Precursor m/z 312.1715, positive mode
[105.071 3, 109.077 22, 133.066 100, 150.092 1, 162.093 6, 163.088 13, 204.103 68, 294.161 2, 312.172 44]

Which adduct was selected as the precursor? [M+H]+
Identify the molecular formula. C18H21N3O2
Proposed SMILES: Cc1cc(C)cc(C(=O)NCCC(=O)NCc2cccnc2)c1
Best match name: 3-[(3,5-dimethylphenyl)formamido]-N-[(pyridin-3-yl)methyl]propanamide
Which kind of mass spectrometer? Bruker timsTOF Pro 2
Collision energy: 20 eV
Collision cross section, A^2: 172.1
